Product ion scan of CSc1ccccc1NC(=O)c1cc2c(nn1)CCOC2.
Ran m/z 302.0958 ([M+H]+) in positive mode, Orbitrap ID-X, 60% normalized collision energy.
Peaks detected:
43.0177 13
46.9948 6
51.0227 11
61.0104 6
62.0182 18
77.0382 100
79.0209 7
82.0284 6
95.0488 9
105.0332 7
148.0213 9
